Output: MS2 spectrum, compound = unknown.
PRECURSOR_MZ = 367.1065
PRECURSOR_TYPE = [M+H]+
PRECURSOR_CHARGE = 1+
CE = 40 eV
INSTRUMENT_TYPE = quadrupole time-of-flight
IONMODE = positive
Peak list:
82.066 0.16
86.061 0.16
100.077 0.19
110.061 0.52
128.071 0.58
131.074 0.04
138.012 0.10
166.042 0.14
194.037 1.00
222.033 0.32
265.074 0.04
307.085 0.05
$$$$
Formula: C17H19ClN2O5
Smiles: O=C(O)CC1CN(C(=O)C2CCN(c3ccc(Cl)cc3)C2=O)CCO1
